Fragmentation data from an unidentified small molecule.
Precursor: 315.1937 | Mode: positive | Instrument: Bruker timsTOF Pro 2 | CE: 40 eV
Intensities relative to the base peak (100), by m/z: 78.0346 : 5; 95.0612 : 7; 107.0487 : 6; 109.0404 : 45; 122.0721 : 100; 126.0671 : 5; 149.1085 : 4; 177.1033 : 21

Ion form [M+H]+; neutral M computed as 315.1937 - 1.0073 = 314.1864.
23 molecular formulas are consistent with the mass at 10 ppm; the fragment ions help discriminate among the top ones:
C13H23FN6O2 -0.7 ppm, 100%
C14H27N4O2P -2.4 ppm, 100%
C16H22N6O +2.9 ppm, 100%
C15H27ClN4O -2.9 ppm, 100%
C13H26N6OS -7.8 ppm, 100%
Parsimony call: C16H22N6O (+2.9 ppm, RDBE 9) beats C13H23FN6O2, which covers the fragments equally but needs more heteroatom kinds.
Product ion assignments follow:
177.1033 C10H13N2O+, loss of C6H10N4
126.0671 C5H8N3O+, loss of C11H15N3
122.0721 C6H8N3+, loss of C10H15N3O
109.0404 C5H5N2O+, loss of C11H18N4
78.0346 C5H4N+, loss of C11H19N5O
Proposed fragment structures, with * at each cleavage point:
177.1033 *C(=O)c1cc(C)n(C(C)C2CC2)n1
126.0671 *NC(=O)c1cc(C)n(*)n1
122.0721 *C1(c2nnc[nH]2)CCC1
109.0404 *C(=O)c1cc(C)n(*)n1
So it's Cc1cc(C(=O)NC2(c3nnc[nH]3)CCC2)nn1C(C)C1CC1, which fits C16H22N6O.
